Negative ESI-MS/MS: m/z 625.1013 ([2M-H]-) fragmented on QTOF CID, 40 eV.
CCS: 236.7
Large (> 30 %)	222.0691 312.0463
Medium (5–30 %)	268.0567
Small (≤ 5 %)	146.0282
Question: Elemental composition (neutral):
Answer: C14H16ClNO3S
Question: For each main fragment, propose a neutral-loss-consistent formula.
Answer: 312.0463 C14H15ClNO3S-; 268.0567 C13H15ClNOS-; 222.0691 C12H13ClNO-
Question: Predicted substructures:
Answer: carboxylic acid; amide; thioether; benzene ring; aryl chloride
Question: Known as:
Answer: 3-[3-(2-chlorophenyl)propanamido]thiolane-3-carboxylic acid
Question: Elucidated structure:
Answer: O=C(CCc1ccccc1Cl)NC1(C(=O)O)CCSC1
